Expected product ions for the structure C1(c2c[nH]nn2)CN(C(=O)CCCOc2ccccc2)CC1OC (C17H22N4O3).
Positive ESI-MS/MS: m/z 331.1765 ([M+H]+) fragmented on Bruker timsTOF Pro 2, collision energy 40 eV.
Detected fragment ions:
m/z	Relative intensity
237.135	925
169.109	599
137.083	538
124.076	235
121.029	520
112.076	225
109.076	353
107.049	271
92.049	1000
82.065	339
80.050	702
69.033	314
